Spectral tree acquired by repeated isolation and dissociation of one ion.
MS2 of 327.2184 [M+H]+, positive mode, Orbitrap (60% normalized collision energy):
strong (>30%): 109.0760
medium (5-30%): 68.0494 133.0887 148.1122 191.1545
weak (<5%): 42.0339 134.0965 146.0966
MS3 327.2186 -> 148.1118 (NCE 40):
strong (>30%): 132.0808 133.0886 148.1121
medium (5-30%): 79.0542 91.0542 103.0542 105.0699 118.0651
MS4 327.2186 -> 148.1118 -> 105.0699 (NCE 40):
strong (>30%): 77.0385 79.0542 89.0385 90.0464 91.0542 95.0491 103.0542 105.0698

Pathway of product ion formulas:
C19H27N4O+ -(C9H13N3O)-> C10H14N+ -(C2H5N)-> C8H9+
Q: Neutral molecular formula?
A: C19H26N4O
Q: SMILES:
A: Cc1cccc(N2CCN(C(=O)Cc3c(C)n[nH]c3C)CC2)c1C
